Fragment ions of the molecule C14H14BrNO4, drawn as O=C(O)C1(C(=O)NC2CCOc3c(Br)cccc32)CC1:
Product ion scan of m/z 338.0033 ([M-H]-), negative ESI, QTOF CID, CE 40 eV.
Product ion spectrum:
(78.920 100) Br-; (214.088 44) C13H12NO2-; (265.983 24) C11H9BrNO2-; (84.047 23) C4H6NO-; (93.037 3) C6H5O-.
Ion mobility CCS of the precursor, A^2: 173.3
